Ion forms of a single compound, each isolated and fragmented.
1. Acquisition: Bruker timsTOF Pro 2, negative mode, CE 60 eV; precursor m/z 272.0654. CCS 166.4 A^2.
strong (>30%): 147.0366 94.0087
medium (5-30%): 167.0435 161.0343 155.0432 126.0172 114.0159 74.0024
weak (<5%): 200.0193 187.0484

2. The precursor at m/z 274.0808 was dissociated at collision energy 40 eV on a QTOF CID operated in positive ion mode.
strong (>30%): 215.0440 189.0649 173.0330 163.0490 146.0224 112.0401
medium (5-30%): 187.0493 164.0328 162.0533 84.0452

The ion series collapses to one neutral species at 273.0727 from 272.0654 as [M-H]-; 273.0735 from 274.0808 as [M+H]+.
1. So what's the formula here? C11H10F3N3O2
2. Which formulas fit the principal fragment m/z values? from the [M-H]- precursor, 187.0484 C8H6F3N2-, 161.0343 C6H4F3N2-, 147.0366 C8H4FN2-, 74.0024 C5N-
3. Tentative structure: CN1C(=O)CC(Nc2ccc(C(F)(F)F)cn2)C1=O
